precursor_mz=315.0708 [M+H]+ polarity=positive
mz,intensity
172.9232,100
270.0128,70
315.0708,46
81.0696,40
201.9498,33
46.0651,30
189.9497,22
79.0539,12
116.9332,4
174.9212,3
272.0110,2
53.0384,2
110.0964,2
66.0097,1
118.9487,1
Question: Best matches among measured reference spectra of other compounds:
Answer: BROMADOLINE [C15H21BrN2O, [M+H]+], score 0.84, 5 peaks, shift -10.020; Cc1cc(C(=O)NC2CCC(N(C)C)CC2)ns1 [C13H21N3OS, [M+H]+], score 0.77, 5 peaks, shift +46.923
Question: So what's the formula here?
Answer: C13H19BrN2O2
Question: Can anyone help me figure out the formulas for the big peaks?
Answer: 270.0128 C11H13BrNO2+, 201.9498 C6H5BrNO2+, 172.9232 C5H2BrO2+, 81.0696 C6H9+, 46.0651 C2H8N+
Question: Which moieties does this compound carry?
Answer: amide; tertiary amine; furan; aryl bromide
Question: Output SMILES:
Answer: CN(C)C1(CNC(=O)c2ccc(Br)o2)CCCC1
Question: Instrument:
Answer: Orbitrap ID-X
Question: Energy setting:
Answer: merged NCE 20/30/60
